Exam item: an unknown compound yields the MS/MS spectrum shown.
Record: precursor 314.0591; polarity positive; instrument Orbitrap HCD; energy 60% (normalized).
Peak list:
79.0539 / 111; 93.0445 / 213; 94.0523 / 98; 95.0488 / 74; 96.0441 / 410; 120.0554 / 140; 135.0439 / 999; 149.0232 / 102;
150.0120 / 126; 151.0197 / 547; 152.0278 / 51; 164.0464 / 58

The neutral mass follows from [M+H]+ as 314.0591 - 1.0073 = 313.0518 Da.
Accurate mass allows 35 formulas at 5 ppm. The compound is C15H11N3O3S (-0.9 ppm, 12 rings plus double bonds).
The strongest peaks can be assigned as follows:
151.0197 C6H5N3S+, loss of C9H7O3
150.0120 C6H4N3S+, loss of C9H8O3
135.0439 C8H7O2+, loss of C7H5N3OS
120.0554 C6H6N3+, loss of C9H6O3S
79.0539 C6H7+, loss of C9H5N3O3S
Each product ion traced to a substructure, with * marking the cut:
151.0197 *Sc1nnc2ccccn12
150.0120 *Sc1nnc2ccccn12
120.0554 *c1nnc2ccccn12
Answer: C15H11N3O3S, O=C(CSc1nnc2ccccn12)c1ccc2c(c1)OCO2
